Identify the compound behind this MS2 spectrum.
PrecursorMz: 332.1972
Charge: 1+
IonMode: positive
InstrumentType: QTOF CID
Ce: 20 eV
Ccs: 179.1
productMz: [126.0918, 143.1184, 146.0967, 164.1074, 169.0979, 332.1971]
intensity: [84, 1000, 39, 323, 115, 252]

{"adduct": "[M+H]+", "neutral_mass": "331.1896", "fragments": "169.0979 C8H13N2O2+, 164.1074 C10H14NO+, 143.1184 C7H15N2O+", "formula": "C18H25N3O3", "groups": "lactam; urea; benzene ring", "smiles": "CN1CCC(CNC(=O)NCC2Cc3ccccc3CO2)CC1=O"}
